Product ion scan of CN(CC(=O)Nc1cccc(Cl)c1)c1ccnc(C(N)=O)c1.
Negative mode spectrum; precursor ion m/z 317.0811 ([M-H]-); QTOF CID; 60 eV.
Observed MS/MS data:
major [above 30% of base peak]: 121.040, 78.035. moderate [5-30%]: 132.032, 126.011, 107.061, 175.039, 90.035. minor [below 5%]: 157.029.
Collision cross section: 178.6
